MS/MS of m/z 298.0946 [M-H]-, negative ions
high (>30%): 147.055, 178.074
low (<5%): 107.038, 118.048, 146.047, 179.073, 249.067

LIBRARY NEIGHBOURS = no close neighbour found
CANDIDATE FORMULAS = C14H13N5O3 (+0.1 ppm), C9H14ClN9O (+3.0 ppm), C10H21NO7S (-6.7 ppm), C7H18FN7OS2 (+6.8 ppm); 33 CHNOPSFCl formulas within 10 ppm
FORMULA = C14H13N5O3
SMILES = COCc1ncc(-c2noc(-c3ccccc3O)n2)c(N)n1
INSTRUMENT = Bruker timsTOF Pro 2
COLLISION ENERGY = 40 eV
CCS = 169.1
